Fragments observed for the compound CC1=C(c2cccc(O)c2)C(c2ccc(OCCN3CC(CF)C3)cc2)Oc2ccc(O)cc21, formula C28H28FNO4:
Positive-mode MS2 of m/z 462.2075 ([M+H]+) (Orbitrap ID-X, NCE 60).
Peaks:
-----
m/z 53.0383 (7) C4H5+
m/z 56.0492 (78) C3H6N+
m/z 68.0491 (4) C4H6N+
m/z 73.0444 (15) C4H6F+
m/z 89.0631 (9) C4H8FN+
m/z 102.0710 (4) C5H9FN+
m/z 116.0866 (100) C6H11FN+
m/z 253.0861 (23) C16H13O3+
-----
